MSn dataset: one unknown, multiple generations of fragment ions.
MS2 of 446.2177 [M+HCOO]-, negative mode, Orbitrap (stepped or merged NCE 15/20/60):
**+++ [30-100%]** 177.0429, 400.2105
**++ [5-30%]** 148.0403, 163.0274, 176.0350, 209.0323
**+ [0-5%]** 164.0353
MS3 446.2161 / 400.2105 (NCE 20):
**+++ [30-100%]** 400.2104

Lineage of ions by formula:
C24H32NO7-, minus CH2O2 gives C23H30NO5-
formula	C23H31NO5
class	Isoindolines
smiles	CC1CCC2C(C)(C)C(O)C(O)CC2(C)C12Cc1c(O)cc3c(c1O2)CNC3=O
name	Chartarlactam J
reported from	Stachybotrys chartarum
